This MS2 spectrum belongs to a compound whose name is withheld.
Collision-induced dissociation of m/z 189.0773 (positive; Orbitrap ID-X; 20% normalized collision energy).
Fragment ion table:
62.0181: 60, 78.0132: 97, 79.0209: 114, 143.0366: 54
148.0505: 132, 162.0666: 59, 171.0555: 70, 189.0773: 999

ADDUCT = [M+H-H2O]+
FORMULA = C9H10N4O2
RDBE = 7
SMILES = Cn1cc(-c2nn(C)cc2C(=O)O)cn1
